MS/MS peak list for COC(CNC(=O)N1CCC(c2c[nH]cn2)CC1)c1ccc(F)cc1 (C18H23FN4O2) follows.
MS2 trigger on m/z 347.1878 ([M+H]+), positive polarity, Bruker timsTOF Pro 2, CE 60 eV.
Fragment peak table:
81.046 : 692
91.055 : 397
93.058 : 320
107.061 : 557 <C6H7N2+>
108.081 : 521
120.069 : 328 <C7H8N2+>
135.092 : 999
178.098 : 367
Collision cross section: 173.8
